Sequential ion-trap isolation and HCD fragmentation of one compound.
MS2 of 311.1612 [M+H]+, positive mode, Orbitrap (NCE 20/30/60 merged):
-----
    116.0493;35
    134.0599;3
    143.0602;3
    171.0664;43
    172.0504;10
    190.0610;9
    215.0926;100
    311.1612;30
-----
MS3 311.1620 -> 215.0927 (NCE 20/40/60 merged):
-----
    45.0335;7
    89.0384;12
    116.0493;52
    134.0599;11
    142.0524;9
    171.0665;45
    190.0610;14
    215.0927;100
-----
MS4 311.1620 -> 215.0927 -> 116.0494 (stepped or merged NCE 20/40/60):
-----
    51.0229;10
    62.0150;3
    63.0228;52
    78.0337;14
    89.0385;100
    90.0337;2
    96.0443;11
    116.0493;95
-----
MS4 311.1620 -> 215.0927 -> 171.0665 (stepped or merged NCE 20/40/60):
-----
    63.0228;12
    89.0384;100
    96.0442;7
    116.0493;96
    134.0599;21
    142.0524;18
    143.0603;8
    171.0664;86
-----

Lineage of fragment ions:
C16H19N6O+ -(C5H8N2)-> C11H11N4O+ -(C2H4O)-> C9H7N4+
FORMULA	C16H18N6O
SMILES	Cc1cc(C)n(CCNC(=O)c2cc(-c3ccccn3)n[nH]2)n1
